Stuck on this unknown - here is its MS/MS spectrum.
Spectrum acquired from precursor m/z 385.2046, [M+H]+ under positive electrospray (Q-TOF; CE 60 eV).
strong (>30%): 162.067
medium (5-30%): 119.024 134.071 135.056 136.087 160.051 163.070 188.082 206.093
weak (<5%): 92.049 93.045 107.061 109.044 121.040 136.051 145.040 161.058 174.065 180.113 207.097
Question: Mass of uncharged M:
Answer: 384.1962
Question: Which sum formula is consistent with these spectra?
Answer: C21H25FN4O2
Question: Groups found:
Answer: aniline nitrogen; urea; benzene ring; pyridine; morpholine; aryl fluoride
Question: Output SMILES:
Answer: O=C(Nc1ccc(N2CCOCC2)nc1)NC1(c2ccc(F)cc2)CCCC1
Question: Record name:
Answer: 3-[1-(4-fluorophenyl)cyclopentyl]-1-[6-(morpholin-4-yl)pyridin-3-yl]urea
